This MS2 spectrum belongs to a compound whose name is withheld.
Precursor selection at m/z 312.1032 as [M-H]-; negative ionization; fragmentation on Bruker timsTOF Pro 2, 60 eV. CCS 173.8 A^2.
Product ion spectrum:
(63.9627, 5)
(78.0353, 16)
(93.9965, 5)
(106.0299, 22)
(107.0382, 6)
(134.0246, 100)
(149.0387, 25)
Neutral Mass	313.1096
Precursor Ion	C13H18N3O4S-
Fragments	149.0387 C4H9N2O2S-; 134.0246 C7H4NO2-; 106.0299 C6H4NO-
Formula	C13H19N3O4S
Rdbe	6
Groups	amide; methoxy; sulfonamide; benzene ring
Smiles	COc1ccc(NC(=O)CN2CCCN(C)S2(=O)=O)cc1
